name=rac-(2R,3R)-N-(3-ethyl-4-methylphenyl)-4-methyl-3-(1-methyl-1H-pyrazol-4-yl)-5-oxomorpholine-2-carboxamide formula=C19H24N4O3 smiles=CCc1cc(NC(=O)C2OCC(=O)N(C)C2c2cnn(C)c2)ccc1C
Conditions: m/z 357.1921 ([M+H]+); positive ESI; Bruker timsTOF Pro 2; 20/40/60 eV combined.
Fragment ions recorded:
95.0609 33
109.0767 18
114.0557 85
125.0717 26
134.0971 28
196.1087 100
222.0875 30
357.1928 31
